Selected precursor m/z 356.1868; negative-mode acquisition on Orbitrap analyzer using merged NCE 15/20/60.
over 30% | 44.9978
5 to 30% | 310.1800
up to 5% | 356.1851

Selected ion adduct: [M+HCOO]-. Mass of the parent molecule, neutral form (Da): 311.1885. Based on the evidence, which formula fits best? C20H25NO2. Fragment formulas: 310.1800 C20H24NO2-. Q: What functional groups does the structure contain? ketone; alcohol; nitrile; steroid-type tetracycle. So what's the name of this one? Dienogest. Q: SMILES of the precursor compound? CC12CCC3=C4CCC(=O)C=C4CCC3C1CCC2(O)CC#N.
